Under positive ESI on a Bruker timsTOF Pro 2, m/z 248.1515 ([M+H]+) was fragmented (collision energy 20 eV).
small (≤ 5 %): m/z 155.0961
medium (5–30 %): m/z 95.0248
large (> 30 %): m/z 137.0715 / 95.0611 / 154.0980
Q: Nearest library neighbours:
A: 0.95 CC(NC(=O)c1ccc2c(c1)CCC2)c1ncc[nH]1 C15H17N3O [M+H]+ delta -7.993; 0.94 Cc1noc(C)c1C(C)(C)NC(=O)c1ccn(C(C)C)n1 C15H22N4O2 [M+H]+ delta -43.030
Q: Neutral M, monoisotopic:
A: 247.1433
Q: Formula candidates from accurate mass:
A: C9H18FN5O2 (-0.9 ppm), C12H17N5O (+3.7 ppm), C12H25NS2 (+5.6 ppm), C7H17F4N5 (+9.0 ppm); 8 CHNOPSFCl formulas within 10 ppm
Q: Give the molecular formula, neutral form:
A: C12H17N5O
Q: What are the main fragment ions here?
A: 154.0980 C7H12N3O+; 137.0715 C7H9N2O+; 95.0611 C5H7N2+
Q: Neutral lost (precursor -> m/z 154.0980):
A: C5H6N2
Q: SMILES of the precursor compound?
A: CC(NC(=O)c1ccn(C(C)C)n1)c1cc[nH]n1
Q: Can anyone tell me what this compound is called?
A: 1-(propan-2-yl)-N-[1-(1H-pyrazol-3-yl)ethyl]-1H-pyrazole-3-carboxamide
